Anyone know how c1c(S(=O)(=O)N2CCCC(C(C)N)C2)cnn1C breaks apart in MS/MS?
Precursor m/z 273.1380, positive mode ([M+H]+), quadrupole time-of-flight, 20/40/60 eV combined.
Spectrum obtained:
Peak m/z	Relative	assignment
81.046	0.03	C4H5N2+
96.082	0.03	C6H10N+
97.040	0.06
110.097	0.04	C7H12N+
111.105	0.02	C7H13N+
145.007	1.00	C4H5N2O2S+
174.034	0.04	C5H8N3O2S+
188.050	0.45	C6H10N3O2S+
244.113	0.02	C10H18N3O2S+
256.112	0.84	C11H18N3O2S+
273.138	0.33	C11H21N4O2S+
